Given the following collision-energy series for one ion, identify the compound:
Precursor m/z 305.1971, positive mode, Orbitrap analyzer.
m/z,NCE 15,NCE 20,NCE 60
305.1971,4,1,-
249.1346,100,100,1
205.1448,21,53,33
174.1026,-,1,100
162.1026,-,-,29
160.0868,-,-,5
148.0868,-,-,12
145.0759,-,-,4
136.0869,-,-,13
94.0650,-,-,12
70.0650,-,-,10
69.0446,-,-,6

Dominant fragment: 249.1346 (C12H17N4O2+) at low energy, 174.1026 (C10H12N3+) at high energy.
Adduct: [M+H]+
Fragments: 249.1346 C12H17N4O2+, 205.1448 C11H17N4+, 174.1026 C10H12N3+, 162.1026 C9H12N3+, 148.0868 C8H10N3+, 136.0869 C7H10N3+, 94.0650 C6H8N+
Formula: C16H24N4O2
Smiles: CC(C)(C)OC(=O)N(C)C1CN(c2cc3c(nn2)CCC3)C1
